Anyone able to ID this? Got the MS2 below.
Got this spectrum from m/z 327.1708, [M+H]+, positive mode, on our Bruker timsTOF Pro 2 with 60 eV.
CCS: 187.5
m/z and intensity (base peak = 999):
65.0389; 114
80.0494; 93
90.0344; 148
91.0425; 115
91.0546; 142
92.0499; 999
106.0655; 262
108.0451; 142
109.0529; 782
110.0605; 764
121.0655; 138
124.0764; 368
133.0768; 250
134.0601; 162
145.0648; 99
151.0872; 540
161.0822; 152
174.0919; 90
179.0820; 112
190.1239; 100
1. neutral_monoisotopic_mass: 326.1630
2. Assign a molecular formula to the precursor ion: C19H23N2O3+
3. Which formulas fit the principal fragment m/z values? 161.0822 C10H11NO+, 151.0872 C8H11N2O+, 133.0768 C8H9N2+, 110.0605 C6H8NO+, 109.0529 C6H7NO+, 92.0499 C6H6N+, 91.0546 C7H7+, 90.0344 C6H4N+
4. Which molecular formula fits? C19H22N2O3
5. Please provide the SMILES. COc1ccc2c(c1)CC(C)N(C(=O)c1cc(C)nc(O)c1)C2C
